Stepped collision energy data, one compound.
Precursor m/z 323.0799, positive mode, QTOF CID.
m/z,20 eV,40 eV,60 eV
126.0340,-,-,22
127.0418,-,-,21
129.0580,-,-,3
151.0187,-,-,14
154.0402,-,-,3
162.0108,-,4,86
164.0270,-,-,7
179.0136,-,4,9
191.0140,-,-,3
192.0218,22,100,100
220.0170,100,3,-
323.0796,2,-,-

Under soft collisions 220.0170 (C11H7ClNO2+) leads; under hard collisions 192.0218 (C10H7ClNO+) leads.
Question: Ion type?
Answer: [M+H]+
Question: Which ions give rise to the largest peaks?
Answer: 220.0170 C11H7ClNO2+, 192.0218 C10H7ClNO+, 162.0108 C9H5ClN+, 127.0418 C9H5N+, 126.0340 C9H4N+
Question: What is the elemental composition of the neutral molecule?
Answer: C15H15ClN2O4
Question: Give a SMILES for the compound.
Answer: c1cc(OCC(=O)NC(CC)C(=O)O)c2ncccc2c1Cl
